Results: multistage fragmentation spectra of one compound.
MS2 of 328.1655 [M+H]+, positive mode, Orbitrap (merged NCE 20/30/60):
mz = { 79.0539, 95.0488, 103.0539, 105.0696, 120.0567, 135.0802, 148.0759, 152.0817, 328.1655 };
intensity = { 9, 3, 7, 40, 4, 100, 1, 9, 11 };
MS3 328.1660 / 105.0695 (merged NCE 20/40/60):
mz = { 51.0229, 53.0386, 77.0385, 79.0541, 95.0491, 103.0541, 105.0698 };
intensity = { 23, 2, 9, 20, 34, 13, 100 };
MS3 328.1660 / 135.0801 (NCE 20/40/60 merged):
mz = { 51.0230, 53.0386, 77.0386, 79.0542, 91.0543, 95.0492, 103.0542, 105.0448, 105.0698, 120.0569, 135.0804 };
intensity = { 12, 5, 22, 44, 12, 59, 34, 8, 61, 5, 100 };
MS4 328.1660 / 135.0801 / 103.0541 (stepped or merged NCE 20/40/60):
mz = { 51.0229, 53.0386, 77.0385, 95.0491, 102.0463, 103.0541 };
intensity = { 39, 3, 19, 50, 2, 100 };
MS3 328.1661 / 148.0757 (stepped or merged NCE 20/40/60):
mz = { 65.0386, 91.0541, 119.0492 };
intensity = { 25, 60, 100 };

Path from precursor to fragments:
C18H22N3O3+, minus C10H13N3O3 gives C8H9+
C18H22N3O3+, minus C9H11N3O2 gives C9H11O+, minus CH4O gives C8H7+
Formula: C18H21N3O3
Smiles: CCCc1nc(-c2noc(CC(C)c3ccccc3OC)n2)co1
